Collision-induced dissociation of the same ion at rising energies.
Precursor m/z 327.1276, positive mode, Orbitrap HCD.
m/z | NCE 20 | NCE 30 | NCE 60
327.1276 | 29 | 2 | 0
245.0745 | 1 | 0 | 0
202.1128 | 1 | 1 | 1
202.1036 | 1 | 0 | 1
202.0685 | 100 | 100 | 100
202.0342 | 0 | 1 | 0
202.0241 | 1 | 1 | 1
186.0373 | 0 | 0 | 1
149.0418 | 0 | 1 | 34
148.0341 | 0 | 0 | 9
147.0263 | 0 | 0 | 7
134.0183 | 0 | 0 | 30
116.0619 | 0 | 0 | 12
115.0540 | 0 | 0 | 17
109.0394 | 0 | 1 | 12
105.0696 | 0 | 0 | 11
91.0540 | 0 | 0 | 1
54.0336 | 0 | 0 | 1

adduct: [M+H]+
formula: C17H18N4OS
smiles: Cc1sc(CCNC(=O)c2ccnn2C)nc1-c1ccccc1
